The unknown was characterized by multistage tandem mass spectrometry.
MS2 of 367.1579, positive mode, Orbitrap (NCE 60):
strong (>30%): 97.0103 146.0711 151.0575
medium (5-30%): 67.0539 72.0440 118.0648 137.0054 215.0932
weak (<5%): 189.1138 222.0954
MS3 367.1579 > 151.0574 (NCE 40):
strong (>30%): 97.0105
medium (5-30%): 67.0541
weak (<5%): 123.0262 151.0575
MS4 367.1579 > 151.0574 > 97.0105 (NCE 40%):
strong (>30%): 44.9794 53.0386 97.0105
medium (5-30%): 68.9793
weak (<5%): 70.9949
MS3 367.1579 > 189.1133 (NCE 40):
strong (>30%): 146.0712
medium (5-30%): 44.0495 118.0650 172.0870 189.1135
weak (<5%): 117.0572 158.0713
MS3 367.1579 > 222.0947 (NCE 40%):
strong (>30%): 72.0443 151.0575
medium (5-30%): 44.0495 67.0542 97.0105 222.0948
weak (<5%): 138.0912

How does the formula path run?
C20H23N4OS+ -(C11H12N4O)-> C9H11S+ -(C4H6)-> C5H5S+
C20H23N4OS+ -(C10H10OS)-> C10H13N4+
C20H23N4OS+ -(C8H7N3)-> C12H16NOS+
{"adduct": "[M+H]+", "formula": "C20H22N4OS", "smiles": "O=C(NCCn1cc(-c2cccnc2)cn1)C1(c2cccs2)CCCC1"}
